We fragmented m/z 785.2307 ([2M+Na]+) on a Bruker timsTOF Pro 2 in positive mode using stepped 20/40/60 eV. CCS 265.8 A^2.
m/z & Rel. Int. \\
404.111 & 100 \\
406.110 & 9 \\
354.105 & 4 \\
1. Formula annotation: C19H21F2NO3S
2. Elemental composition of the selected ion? C38H42F4N2NaO6S2+
